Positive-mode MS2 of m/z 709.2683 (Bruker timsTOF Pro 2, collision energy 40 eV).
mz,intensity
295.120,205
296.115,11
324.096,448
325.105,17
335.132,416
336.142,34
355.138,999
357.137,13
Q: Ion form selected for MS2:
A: [2M+H]+
Q: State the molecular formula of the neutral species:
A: C16H17F3N4O2
